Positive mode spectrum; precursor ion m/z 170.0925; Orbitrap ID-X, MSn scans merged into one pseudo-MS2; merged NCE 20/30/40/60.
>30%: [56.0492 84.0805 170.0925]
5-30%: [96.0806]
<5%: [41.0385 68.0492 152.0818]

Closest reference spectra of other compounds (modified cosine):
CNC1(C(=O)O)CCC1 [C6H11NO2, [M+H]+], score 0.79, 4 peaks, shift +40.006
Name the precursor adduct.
[M+H]+
Q: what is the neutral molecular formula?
C7H11N3O2
Enter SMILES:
CCc1c(C(=O)O)nnn1CC
Molecule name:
diethyl-1H-1,2,3-triazole-4-carboxylic acid
